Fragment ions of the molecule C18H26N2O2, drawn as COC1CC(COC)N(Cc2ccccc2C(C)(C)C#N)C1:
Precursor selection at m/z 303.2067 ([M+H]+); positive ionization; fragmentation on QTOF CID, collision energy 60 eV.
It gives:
80.050;6
89.038;10
90.046;10
91.054;100
103.054;6
115.054;66
116.058;61
117.057;35
117.069;9
118.065;18
128.062;8
129.070;15
130.067;9
131.086;23
142.065;24
143.073;98
156.081;8
157.088;13
158.096;20
183.091;7
Ion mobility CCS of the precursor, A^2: 167.6
